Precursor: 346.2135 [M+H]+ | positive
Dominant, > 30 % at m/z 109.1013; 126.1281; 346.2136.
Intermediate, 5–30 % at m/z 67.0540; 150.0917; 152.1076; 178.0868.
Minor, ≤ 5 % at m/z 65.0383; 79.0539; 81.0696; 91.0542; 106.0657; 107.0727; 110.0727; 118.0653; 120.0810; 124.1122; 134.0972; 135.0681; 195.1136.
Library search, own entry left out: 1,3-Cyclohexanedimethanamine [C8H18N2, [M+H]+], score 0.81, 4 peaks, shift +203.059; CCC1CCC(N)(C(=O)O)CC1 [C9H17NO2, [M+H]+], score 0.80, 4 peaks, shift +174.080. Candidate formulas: C9H28FN9O2S (-2.5 ppm), C19H27N3O3 (+2.8 ppm), C15H31F3NO2P (+5.1 ppm), C14H25F2N7O (-7.7 ppm); 27 CHNOPSFCl formulas within 10 ppm. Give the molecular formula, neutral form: C19H27N3O3. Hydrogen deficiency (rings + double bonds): 8. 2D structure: COCC(=O)Nc1cccc(CNC(=O)N2CCCC3CCCC32)c1. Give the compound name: N-{[3-(2-methoxyacetamido)phenyl]methyl}-octahydro-1H-cyclopenta[b]pyridine-1-carboxamide. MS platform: Bruker timsTOF Pro 2. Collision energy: 20/40/60 eV combined. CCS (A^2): 182.9.
